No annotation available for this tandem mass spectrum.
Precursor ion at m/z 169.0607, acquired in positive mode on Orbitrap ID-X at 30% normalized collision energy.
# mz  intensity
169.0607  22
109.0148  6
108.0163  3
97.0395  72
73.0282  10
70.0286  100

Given [M+H]+, one obtains M = 169.0607 - 1.0073 = 168.0534 Da.
5 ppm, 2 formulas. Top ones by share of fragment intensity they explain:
C7H8N2O3 -0.4 ppm, 95%
C5H10F2N2S +0.9 ppm, 0%
Checked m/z 97.0395 again - fits C4H5N2O+ under C7H8N2O3, nothing fits under C5H10F2N2S.
The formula C7H8N2O3 best accounts for the observed fragments, at -0.4 ppm and RDBE 5.
Subformula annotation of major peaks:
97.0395 C4H5N2O+, loss of C3H4O2
73.0282 C3H5O2+, loss of C4H4N2O
Substructure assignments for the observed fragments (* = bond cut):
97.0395 *n1cnccc1=O
73.0282 *CCC(=O)O
Annotated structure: 3-(6-oxo-1,6-dihydropyrimidin-1-yl)propanoic acid (C7H8N2O3), O=C(O)CCn1cnccc1=O
